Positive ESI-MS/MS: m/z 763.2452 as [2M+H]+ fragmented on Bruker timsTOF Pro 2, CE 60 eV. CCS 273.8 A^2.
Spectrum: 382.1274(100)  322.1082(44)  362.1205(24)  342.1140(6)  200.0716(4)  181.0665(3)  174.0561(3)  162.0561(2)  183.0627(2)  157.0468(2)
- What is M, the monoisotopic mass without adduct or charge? 381.1188
- MolecularFormula: C19H18F3NO4
- Interpreted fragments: 342.1140 C19H17FNO4+
- Suggested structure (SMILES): O=C1CCc2cc(OCC(O)COc3cccc(C(F)(F)F)c3)ccc2N1
- What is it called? 6-{2-hydroxy-3-[3-(trifluoromethyl)phenoxy]propoxy}-1,2,3,4-tetrahydroquinolin-2-one
